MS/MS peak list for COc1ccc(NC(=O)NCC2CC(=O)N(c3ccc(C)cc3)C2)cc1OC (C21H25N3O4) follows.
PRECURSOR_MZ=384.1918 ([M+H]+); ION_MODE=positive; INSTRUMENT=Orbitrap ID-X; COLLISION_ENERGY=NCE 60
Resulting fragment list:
{"msms": [[55.0175, 21.4, "C3H3O+"], [55.0539, 30.8, "C4H7+"], [81.0331, 39.8, "C5H5O+"], [98.0596, 100.0, "C5H8NO+"], [107.0725, 22.3, "C7H9N+"], [120.0803, 44.0, "C8H10N+"], [122.0595, 32.1, "C7H8NO+"], [123.0674, 89.8, "C7H9NO+"], [139.0624, 25.7, "C7H9NO2+"], [154.0858, 72.6, "C8H12NO2+"], [188.1067, 64.5, "C12H14NO+"], [231.1126, 19.5, "C13H15N2O2+"]]}
